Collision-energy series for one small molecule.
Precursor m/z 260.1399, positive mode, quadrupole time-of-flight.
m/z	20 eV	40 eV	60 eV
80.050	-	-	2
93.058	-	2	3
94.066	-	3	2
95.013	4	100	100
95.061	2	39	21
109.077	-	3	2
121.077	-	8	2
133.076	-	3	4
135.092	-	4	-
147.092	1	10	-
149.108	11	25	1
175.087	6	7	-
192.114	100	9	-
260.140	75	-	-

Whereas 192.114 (C10H14N3O+) is the most intense fragment under gentle conditions, 95.013 (C5H3O2+) prevails under harsh ones.
Ion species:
[M+H]+
Assign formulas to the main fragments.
192.114 C10H14N3O+, 149.108 C9H13N2+, 147.092 C9H11N2+, 95.061 C5H7N2+, 95.013 C5H3O2+
So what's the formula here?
C14H17N3O2
Which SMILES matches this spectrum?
[nH]1nc(C2CCCN(C(=O)c3ccco3)C2)cc1C
